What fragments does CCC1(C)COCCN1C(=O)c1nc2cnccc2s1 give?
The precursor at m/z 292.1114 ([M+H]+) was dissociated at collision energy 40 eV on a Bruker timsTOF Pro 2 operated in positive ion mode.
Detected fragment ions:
- small: 86.0602; 177.0485
- medium: 69.0698; 70.0288; 72.0445; 88.0394; 139.0135; 150.0251; 165.0121; 222.0334; 292.1115
- large: 137.0173
